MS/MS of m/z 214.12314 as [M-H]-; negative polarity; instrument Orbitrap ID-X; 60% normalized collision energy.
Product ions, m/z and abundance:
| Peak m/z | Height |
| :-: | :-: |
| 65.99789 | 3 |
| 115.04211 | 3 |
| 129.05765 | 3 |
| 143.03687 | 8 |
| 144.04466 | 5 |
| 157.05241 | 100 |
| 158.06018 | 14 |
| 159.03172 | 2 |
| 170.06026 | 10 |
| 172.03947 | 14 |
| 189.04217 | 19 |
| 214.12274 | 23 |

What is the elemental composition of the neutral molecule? C14H17NO. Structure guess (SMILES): CCCCCc1cc(=O)c2ccccc2[nH]1. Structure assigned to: 2-Pentyl-1H-quinolin-4-one.
